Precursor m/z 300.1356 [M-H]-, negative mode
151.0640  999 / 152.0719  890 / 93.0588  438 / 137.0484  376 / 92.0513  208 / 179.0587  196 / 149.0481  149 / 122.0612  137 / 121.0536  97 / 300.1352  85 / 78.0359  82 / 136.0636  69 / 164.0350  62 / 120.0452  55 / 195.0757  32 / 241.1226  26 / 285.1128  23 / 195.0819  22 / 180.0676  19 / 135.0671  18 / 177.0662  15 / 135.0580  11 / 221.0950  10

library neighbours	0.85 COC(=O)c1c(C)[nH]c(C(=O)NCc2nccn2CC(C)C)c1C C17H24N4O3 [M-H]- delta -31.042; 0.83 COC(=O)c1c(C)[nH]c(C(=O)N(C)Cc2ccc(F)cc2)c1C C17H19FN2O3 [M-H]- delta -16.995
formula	C16H19N3O3
fragments	152.0719 C8H10NO2-, 151.0640 C8H9NO2-, 93.0588 C6H7N-
smiles	COC(=O)c1c(C)[nH]c(C(=O)NC(C)c2ccncc2)c1C
instrument	Bruker timsTOF Pro 2
collision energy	40 eV
ccs	179.2
